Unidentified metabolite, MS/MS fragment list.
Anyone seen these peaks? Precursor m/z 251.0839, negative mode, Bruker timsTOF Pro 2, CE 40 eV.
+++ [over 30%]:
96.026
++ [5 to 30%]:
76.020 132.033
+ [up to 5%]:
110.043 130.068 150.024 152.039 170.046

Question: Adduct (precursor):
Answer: [M-H]-
Question: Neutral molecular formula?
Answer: C12H13FN2O3
Question: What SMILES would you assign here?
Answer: O=C(O)CN(CC1CC1)C(=O)c1cncc(F)c1
